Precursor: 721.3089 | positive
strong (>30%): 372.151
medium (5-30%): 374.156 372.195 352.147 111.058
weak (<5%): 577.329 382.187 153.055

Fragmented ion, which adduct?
[2M+Na]+
Which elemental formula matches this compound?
C18H21F2N3O2
Can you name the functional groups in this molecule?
amide, benzene ring, pyrazole
Any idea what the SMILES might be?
Cn1cc(C2OCCC2CNC(=O)c2ccc(C(C)(F)F)cc2)cn1
MS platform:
Bruker timsTOF Pro 2
Which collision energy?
60 eV
Collision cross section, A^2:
258.2
